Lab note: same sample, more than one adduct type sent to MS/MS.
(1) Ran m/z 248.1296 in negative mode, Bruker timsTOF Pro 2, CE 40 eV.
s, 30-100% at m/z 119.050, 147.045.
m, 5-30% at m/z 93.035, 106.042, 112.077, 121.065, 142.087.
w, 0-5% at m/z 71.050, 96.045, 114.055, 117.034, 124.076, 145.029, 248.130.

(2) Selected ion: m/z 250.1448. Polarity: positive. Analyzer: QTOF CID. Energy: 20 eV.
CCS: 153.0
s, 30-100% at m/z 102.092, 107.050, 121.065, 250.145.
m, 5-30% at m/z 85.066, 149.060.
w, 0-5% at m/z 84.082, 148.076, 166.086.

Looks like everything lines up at 249.1369 from 248.1296 as [M-H]-; 249.1375 from 250.1448 as [M+H]+ neutral.
Question: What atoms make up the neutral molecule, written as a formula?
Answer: C14H19NO3
Question: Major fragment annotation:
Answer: from the [M-H]- precursor, 147.045 C9H7O2-, 142.087 C7H12NO2-, 121.065 C8H9O-, 119.050 C8H7O-, 112.077 C6H10NO-
Question: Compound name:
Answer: 3-(2-hydroxyphenyl)-N-(3-methyloxolan-3-yl)propanamide
Question: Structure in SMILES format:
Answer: CC1(NC(=O)CCc2ccccc2O)CCOC1
